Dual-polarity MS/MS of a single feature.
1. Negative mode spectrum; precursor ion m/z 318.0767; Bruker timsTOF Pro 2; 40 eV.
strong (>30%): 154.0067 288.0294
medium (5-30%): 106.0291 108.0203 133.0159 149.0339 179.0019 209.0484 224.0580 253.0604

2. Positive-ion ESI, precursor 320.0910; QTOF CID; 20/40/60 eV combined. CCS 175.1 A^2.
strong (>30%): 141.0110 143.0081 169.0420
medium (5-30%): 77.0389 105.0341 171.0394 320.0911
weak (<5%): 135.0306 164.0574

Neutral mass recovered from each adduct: 319.0840 from 318.0767 as [M-H]-; 319.0837 from 320.0910 as [M+H]+.
Q: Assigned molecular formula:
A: C14H14ClN5O2
Q: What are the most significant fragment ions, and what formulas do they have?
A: from the [M-H]- precursor, 288.0294 C12H7ClN5O2-; 253.0604 C12H7N5O2-; 224.0580 C11H6N5O-; 154.0067 C7H5ClNO-; 133.0159 C5HN4O-
Q: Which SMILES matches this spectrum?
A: CCOc1ccc(CNc2nc(=O)c3cn[nH]c3[nH]2)cc1Cl
Q: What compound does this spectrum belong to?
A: 6-{[(3-chloro-4-ethoxyphenyl)methyl]amino}-1H,4H,7H-pyrazolo[3,4-d]pyrimidin-4-one
